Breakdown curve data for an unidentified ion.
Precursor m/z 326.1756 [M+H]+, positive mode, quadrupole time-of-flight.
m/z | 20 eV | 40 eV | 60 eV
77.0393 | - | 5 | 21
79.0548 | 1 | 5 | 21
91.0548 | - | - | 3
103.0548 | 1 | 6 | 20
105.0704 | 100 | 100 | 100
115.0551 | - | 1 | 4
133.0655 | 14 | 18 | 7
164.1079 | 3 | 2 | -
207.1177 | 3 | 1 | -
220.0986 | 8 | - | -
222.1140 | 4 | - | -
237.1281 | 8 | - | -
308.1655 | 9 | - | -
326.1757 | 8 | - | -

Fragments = 133.0655 C9H9O+, 105.0704 C8H9+, 103.0548 C8H7+, 79.0548 C6H7+, 77.0393 C6H5+
Formula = C20H23NO3
Smiles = c1(CN(CCO)C(=O)C2OCCc3ccccc32)ccc(C)cc1
